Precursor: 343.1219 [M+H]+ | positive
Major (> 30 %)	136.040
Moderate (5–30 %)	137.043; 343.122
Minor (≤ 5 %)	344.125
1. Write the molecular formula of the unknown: C19H19ClN2O2
2. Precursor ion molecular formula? C19H20ClN2O2+
3. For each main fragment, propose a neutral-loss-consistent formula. 136.040 C7H6NO2+
4. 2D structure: Cn1cccc(C(=O)N2CC3(CCCC3)c3cccc(Cl)c32)c1=O
5. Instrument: Bruker timsTOF Pro 2
6. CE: 20 eV
7. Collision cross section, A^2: 176.5
